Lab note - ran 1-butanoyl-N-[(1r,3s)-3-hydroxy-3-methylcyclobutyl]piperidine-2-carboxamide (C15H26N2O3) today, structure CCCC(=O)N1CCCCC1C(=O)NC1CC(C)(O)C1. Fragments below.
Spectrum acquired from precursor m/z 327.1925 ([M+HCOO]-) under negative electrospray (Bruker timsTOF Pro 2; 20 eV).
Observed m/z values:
++ 5-30%: m/z 127.088
+++ above 30% of base peak: m/z 197.129 / 281.187
Collision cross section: 179.3
